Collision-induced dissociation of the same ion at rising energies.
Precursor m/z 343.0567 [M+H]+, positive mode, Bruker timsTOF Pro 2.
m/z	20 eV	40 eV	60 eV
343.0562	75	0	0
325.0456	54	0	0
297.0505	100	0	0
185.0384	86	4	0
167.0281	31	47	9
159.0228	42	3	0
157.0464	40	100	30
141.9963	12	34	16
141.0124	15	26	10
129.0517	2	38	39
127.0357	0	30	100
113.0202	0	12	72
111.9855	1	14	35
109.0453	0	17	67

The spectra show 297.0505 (C13H11F2N2O2S+) as the strongest signal at low energy, with 127.0357 (C7H5F2+) taking its place at high energy.
1. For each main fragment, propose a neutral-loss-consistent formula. 325.0456 C14H11F2N2O3S+; 297.0505 C13H11F2N2O2S+; 185.0384 C7H9N2O2S+; 157.0464 C8H7F2O+; 129.0517 C7H7F2+; 127.0357 C7H5F2+; 113.0202 C6H3F2+; 111.9855 C4H2NOS+
2. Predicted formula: C14H12F2N2O4S
3. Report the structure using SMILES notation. CC(Oc1ccc(F)c(F)c1)C(=O)NCc1nc(C(=O)O)cs1
4. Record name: 2-{[2-(3,4-difluorophenoxy)propanamido]methyl}-1,3-thiazole-4-carboxylic acid
